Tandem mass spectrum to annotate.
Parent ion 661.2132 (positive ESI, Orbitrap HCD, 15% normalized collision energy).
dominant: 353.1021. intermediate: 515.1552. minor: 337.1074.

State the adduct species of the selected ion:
[M+H]+
Composition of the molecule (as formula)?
C32H36O15
Annotation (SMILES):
CC1OC(OCC2OC(OCC3(C)C=Cc4c(cc5occ(-c6ccc(O)cc6)c(=O)c5c4O)O3)C(O)C(O)C2O)C(O)C(O)C1O
